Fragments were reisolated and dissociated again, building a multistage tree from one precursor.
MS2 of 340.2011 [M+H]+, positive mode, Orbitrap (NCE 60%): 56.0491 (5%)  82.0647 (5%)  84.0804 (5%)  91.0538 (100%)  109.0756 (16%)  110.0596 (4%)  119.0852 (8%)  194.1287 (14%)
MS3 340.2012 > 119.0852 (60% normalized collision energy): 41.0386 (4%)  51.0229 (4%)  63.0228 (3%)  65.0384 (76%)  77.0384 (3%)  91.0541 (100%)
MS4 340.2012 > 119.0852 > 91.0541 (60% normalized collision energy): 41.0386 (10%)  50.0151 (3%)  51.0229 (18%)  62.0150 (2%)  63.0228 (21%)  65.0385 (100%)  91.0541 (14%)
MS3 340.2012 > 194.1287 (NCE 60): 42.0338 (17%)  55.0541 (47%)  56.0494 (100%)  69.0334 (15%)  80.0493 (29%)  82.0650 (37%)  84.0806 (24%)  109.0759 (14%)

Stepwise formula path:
C20H26N3O2+ -(C11H15N3O2)-> C9H11+ -(C2H4)-> C7H7+
C20H26N3O2+ -(C10H10O)-> C10H16N3O+
Formula	C20H25N3O2
Smiles	CCC(C(=O)N1CCC(c2nnc(C3CC3)o2)CC1)c1ccccc1
